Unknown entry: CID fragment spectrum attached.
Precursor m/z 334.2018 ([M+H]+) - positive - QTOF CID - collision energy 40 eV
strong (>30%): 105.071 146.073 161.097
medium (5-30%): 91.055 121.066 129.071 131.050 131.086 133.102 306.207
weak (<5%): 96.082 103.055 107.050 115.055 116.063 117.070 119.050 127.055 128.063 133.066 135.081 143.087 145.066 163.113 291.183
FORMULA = C19H27NO4
SMILES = COCC1(CO)CCN(C(=O)C2(c3ccc(C)c(OC)c3)CC2)C1
